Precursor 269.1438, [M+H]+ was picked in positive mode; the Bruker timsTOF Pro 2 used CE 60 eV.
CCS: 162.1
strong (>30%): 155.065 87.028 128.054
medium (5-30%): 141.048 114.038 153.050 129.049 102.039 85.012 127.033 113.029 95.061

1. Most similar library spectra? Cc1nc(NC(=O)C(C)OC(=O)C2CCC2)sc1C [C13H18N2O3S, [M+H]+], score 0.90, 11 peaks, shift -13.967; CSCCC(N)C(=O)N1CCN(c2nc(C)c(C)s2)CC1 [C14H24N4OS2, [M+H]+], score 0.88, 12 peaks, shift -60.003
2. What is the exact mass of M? 268.1358
3. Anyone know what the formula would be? C12H20N4OS
4. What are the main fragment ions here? 155.065 C7H11N2S+; 153.050 C7H9N2S+; 141.048 C6H9N2S+; 129.049 C5H9N2S+; 114.038 C5H8NS+
5. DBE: 5
6. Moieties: amide; primary amine; piperazine; thiazole
7. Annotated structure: Cc1nc(N2CCN(C(=O)C(C)N)CC2)sc1C
